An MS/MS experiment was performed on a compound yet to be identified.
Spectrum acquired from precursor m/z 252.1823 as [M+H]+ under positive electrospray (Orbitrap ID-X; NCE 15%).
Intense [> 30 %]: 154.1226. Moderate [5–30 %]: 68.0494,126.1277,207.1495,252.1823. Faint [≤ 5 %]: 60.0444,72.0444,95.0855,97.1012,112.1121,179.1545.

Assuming [M+H]+, what neutral mass results? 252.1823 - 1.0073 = 251.1750 Da.
Mass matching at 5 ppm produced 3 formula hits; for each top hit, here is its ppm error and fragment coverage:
C12H21N5O +1.6 ppm, 100%
C9H22FN5O2 -2.9 ppm, 27%
C10H26N3O2P -4.9 ppm, 27%
Scoring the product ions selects C12H21N5O (mass error +1.6 ppm, RDBE 5).
Which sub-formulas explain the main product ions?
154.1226 C9H16NO+, loss of C3H6N4
126.1277 C8H16N+, loss of C4H6N4O
112.1121 C7H14N+, loss of C5H8N4O
95.0855 C7H11+, loss of C5H11N5O
68.0494 C4H6N+, loss of C8H16N4O
Cleaved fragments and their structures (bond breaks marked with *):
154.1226 *CC(=O)NCC1CCCCC1
112.1121 *NCC1CCCCC1
95.0855 *CC1CCCCC1
Note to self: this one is NCc1cn(CC(=O)NCC2CCCCC2)nn1, C12H21N5O.
